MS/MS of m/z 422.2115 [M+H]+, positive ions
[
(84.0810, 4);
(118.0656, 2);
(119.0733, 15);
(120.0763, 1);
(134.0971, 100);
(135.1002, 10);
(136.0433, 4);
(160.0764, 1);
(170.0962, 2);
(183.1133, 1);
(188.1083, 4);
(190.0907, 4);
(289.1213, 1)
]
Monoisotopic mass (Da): 421.2035. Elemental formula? C21H31N3O4S. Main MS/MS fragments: 136.0433 C4H10NO2S+, 134.0971 C9H12N+, 119.0733 C8H9N+. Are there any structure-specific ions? 84.0810 = tetrahydropyridinium (piperidine type). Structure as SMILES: c1(N2CC(C(=O)NC3CCN(S(=O)(=O)CCC)CC3)CC2=O)ccccc1CC. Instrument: Bruker timsTOF Pro 2. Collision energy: 40 eV. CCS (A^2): 196.0.
